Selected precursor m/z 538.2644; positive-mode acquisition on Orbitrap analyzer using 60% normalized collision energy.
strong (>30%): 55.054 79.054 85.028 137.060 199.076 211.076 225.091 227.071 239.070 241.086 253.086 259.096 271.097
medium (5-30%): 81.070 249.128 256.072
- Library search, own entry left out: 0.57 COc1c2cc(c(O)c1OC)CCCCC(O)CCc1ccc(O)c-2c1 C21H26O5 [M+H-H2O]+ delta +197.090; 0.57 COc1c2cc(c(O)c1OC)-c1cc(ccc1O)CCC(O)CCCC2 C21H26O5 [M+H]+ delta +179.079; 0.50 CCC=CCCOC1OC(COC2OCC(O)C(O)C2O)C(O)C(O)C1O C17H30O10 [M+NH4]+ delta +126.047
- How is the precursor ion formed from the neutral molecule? [M+NH4]+
- Determine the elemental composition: C27H36O10
- Key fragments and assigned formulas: 85.028 C4H5O2+
- Single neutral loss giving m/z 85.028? C23H35NO8
- What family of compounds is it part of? Cyclic diarylheptanoids
- From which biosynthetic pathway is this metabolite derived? Shikimates and Phenylpropanoids; Diarylheptanoids; Biaryl type diarylheptanoids
- So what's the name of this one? Myricanol-15-glucoside
- What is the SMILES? O(C)c1c2cc(c(OC3OC(CO)C(O)C(O)C3O)c1OC)CCCCC(O)CCc1ccc(O)c-2c1
